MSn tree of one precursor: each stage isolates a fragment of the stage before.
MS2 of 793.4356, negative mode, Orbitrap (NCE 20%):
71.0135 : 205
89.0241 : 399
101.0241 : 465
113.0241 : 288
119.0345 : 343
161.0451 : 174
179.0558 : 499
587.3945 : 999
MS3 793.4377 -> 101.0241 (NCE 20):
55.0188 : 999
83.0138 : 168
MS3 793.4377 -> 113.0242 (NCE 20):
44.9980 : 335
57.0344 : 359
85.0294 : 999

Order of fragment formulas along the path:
C42H65O14- -(C38H60O11)-> C4H5O3-
C42H65O14- -(C37H60O11)-> C5H5O3-
Q: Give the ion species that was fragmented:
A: [M-H]-
Q: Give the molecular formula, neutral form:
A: C42H66O14
Q: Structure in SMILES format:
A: CC1CCC2(C(=O)OC3OC(CO)C(O)C(O)C3O)CCC3(C(=O)O)C(=CCC4C5(C)CCC(OC6OC(C)C(O)C(O)C6O)C(C)(C)C5CCC43C)C2C1C
Q: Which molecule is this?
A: Quinovic acid 3-O-(6-deoxy-beta-D-glucopyranoside) 28-O-beta-D-glucopyranosyl ester
Q: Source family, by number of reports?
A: Rubiaceae
